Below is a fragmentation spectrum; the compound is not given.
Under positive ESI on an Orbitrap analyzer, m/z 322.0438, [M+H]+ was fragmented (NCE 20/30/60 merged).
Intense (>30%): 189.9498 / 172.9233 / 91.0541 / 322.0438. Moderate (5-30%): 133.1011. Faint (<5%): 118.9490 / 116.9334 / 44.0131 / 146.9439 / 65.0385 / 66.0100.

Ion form [M+H]+; neutral M computed as 322.0438 - 1.0073 = 321.0365.
The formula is C15H16BrNO2 (+0.3 ppm, RDBE 8).
Peak-by-peak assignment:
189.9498 C5H5BrNO2+, loss of C10H12
172.9233 C5H2BrO2+, loss of C10H15N
133.1011 C10H13+, loss of C5H4BrNO2
118.9490 C3H4Br+, loss of C12H13NO2
91.0541 C7H7+, loss of C8H10BrNO2; benzyl/tropylium
With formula C15H16BrNO2, the structure that explains the spectrum is CC(CCc1ccccc1)NC(=O)c1ccc(Br)o1.
A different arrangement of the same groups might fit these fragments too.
